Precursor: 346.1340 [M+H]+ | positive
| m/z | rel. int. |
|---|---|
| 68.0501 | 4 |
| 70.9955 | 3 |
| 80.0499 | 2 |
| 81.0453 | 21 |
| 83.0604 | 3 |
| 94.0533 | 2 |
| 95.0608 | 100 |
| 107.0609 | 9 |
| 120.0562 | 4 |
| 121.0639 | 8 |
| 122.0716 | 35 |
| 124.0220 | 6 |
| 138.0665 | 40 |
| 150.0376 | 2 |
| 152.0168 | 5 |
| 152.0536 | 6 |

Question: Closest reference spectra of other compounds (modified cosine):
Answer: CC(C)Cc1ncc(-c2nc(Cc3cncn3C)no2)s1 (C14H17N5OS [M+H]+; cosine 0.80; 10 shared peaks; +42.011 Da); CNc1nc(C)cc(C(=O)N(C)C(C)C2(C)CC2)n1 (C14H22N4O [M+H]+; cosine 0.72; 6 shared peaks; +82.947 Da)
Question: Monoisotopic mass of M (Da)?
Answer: 345.1259
Question: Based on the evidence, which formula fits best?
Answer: C16H19N5O2S
Question: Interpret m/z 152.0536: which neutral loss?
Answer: C8H10N4O2
Question: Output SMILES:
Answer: Cc1nc(C2CCCOC2)sc1-c1nc(Cc2cncn2C)no1
Question: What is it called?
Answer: 3-[(1-methyl-1H-imidazol-5-yl)methyl]-5-[4-methyl-2-(oxan-3-yl)-1,3-thiazol-5-yl]-1,2,4-oxadiazole
Question: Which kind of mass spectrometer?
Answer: Bruker timsTOF Pro 2
Question: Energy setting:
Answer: 60 eV
Question: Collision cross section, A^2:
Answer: 195.5
